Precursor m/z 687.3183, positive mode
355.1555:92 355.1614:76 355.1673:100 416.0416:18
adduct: [2M+Na]+
neutral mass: 332.1649
formula: C17H21FN4O2
instrument: Bruker timsTOF Pro 2
collision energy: 40 eV
ccs: 270.2
